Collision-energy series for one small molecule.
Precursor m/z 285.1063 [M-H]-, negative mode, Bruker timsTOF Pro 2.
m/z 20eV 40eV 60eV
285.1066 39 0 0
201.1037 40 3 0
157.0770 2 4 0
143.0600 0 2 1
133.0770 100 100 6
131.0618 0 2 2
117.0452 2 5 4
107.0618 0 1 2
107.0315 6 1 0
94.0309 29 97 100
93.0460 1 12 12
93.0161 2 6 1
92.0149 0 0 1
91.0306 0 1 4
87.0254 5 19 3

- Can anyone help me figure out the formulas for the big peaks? 201.1037 C12H13N2O-, 133.0770 C8H9N2-, 93.0460 C5H5N2-, 87.0254 C4H4FO-
- Empirical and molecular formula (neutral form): C13H16F2N2O3
- Which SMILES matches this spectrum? CC1CN(c2ncccc2C(=O)O)CC(C)(C(F)F)O1
